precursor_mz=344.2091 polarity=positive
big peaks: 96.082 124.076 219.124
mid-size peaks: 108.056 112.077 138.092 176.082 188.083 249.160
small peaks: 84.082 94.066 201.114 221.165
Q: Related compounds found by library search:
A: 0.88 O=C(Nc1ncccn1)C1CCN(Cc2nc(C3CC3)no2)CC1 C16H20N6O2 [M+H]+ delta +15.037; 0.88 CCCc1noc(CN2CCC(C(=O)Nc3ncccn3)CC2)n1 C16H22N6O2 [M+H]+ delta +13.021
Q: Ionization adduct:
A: [M+H]+
Q: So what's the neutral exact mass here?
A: 343.2008
Q: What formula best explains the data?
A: C18H25N5O2
Q: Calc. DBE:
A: 9
Q: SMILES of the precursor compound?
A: CC(C)(C)c1cnc(CN2CCC(C(=O)Nc3ncccn3)CC2)o1
Q: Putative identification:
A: 1-[(5-tert-butyl-1,3-oxazol-2-yl)methyl]-N-(pyrimidin-2-yl)piperidine-4-carboxamide
Q: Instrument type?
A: Bruker timsTOF Pro 2
Q: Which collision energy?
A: 40 eV
Q: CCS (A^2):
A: 191.4
